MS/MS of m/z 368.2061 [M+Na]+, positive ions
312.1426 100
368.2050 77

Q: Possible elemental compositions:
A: C10H29ClFN9O (+0.3 ppm), C18H27N5O2 (+1.2 ppm), C13H28ClN9 (+3.6 ppm); 18 CHNOPSFCl formulas within 10 ppm
Q: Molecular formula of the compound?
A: C18H27N5O2
Q: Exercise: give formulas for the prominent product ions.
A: 312.1426 C14H19N5NaO2+
Q: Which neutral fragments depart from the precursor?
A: C4H8 (butene) to 312.1426
Q: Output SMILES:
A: CCCc1cc(N2CCC(C(=O)OC(C)(C)C)CC2)n2ncnc2n1
Q: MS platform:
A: Bruker timsTOF Pro 2
Q: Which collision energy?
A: 20 eV
Q: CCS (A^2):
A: 208.0
